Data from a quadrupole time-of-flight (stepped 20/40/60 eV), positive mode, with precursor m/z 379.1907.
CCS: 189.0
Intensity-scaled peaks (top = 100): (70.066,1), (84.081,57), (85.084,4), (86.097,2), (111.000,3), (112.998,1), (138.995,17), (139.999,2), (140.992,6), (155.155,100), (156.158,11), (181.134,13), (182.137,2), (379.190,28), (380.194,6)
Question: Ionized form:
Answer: [M+H]+
Question: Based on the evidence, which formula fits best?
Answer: C19H27ClN4O2
Question: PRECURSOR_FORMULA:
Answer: C19H28ClN4O2+
Question: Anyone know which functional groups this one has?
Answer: amide; tertiary amine; urea; benzene ring; pyrrolidine; aryl chloride
Question: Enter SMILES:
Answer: O=C(NCCNC(=O)N1CCC(CN2CCCC2)C1)c1ccc(Cl)cc1
